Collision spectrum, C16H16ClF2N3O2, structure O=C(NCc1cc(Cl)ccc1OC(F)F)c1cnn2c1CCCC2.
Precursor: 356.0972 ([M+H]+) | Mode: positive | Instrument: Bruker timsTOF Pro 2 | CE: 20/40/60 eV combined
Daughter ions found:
+++ (>30%): m/z 356.099 [C16H17ClF2N3O2+],149.072
++ (5-30%): m/z 143.007,123.093,191.008 [C8H6ClF2O+],81.046,141.011
+ (<5%): m/z 125.016,121.077,168.022,107.030,153.083,121.040
CCS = 184.1
